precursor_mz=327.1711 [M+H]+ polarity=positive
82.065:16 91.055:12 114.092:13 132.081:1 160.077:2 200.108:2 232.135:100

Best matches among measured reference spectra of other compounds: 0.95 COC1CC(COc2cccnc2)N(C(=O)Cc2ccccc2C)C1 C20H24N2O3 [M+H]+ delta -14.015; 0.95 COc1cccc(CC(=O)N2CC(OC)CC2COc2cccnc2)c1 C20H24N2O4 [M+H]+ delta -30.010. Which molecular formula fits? C19H22N2O3. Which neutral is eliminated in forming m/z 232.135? C5H5NO. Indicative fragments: 91.055 = benzyl/tropylium. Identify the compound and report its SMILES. COC1CC(COc2cccnc2)N(C(=O)Cc2ccccc2)C1. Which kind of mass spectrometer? Bruker timsTOF Pro 2. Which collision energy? 40 eV. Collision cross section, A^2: 250.7.
